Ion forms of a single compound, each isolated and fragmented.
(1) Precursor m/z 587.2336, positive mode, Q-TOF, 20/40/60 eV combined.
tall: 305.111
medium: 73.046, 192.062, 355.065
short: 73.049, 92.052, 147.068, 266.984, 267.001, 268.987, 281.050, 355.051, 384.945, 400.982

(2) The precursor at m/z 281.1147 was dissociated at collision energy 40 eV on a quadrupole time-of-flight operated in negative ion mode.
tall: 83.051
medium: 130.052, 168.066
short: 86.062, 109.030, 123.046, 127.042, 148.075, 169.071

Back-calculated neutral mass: 282.1222 from 587.2336 as [2M+Na]+; 282.1220 from 281.1147 as [M-H]-.
Formula: C13H18N2O5
Fragments: from the [2M+Na]+ precursor, 305.111 C13H18N2NaO5+
Smiles: Cc1noc(C)c1C(C)C(=O)N1CCOCC1C(=O)O
